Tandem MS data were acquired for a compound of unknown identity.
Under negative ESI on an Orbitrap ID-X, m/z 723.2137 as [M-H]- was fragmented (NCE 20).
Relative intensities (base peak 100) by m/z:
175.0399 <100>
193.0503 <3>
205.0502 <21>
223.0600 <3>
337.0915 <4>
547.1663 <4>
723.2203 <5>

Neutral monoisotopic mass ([M-H]-): 723.2137 + 1.0073 = 724.2210 Da
How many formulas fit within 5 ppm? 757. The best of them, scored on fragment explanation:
C29H44F4O12S2 -0.1 ppm, 100%
C23H38F2N6O18 -0.1 ppm, 100%
C33H40O18 -0.7 ppm, 100%
Fragment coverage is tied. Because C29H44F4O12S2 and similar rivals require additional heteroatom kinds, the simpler C33H40O18 is chosen (-0.7 ppm; RDBE 14).
Here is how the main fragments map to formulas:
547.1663 C23H31O15-, loss of a feruloyl unit (C10H8O3)
337.0915 C16H17O8-, loss of C17H22O10
205.0502 C11H9O4-, loss of C22H30O14
175.0399 C10H7O3-, loss of C23H32O15
Pretty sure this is 1-Sinapoyl-2-feruloylgentiobiose, C33H40O18, SMILES COc1cc(C=CC(=O)OC2C(OC(=O)C=Cc3cc(OC)c(O)c(OC)c3)OC(COC3OC(CO)C(O)C(O)C3O)C(O)C2O)ccc1O.
Which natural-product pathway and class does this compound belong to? Shikimates and Phenylpropanoids; Phenylpropanoids (C6-C3); Cinnamic acids and derivatives
